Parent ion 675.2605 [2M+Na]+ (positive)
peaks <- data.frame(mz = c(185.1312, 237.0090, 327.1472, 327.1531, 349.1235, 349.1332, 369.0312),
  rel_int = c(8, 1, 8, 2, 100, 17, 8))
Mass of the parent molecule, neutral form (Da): 326.1354
Molecular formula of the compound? C15H17F3N4O
What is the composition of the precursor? C30H34F6N8NaO2+
Instrument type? Bruker timsTOF Pro 2
Which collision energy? 40 eV
Collision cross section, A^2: 259.9
